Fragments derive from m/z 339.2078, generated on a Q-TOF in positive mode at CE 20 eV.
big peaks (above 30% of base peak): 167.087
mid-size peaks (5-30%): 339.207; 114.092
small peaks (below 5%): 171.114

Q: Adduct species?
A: [M+H]+
Q: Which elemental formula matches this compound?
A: C21H26N2O2
Q: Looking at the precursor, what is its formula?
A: C21H27N2O2+
Q: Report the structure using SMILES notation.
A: CC1CC(O)CN1CC(=O)N(C)C(c1ccccc1)c1ccccc1
